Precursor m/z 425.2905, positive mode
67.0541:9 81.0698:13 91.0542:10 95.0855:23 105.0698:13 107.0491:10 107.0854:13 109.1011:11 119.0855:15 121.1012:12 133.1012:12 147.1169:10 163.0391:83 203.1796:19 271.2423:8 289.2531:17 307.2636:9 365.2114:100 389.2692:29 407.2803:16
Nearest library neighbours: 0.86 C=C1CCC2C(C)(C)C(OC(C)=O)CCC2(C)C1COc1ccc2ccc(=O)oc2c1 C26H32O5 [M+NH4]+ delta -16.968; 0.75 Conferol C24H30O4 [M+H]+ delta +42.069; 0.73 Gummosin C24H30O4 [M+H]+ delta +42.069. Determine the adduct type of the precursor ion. [M+H-H2O]+. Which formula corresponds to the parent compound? C24H42O7. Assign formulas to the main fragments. 407.2803 C24H39O5+; 389.2692 C24H37O4+; 289.2531 C20H33O+; 203.1796 C15H23+; 95.0855 C7H11+. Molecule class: Prenol lipids / Diterpenoids. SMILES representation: CC(CCOC(=O)CCC(=O)O)CCC1(C)C(C)CCC2(C)C1CC(O)C(O)C2(C)O. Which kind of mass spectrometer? Orbitrap ID-X, MSn scans merged into one pseudo-MS2. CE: stepped or merged NCE 15/20/40/60.
